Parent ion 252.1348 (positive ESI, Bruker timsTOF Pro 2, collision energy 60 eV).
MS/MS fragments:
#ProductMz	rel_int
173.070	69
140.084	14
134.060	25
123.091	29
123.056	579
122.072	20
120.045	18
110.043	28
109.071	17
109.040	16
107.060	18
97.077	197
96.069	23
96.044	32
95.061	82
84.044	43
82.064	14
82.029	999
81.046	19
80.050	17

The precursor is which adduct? [M+H]+
Identify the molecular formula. C12H17N3O3
Enter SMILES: Cc1c(C(=O)NC2(C(=O)O)CCCC2)cnn1C
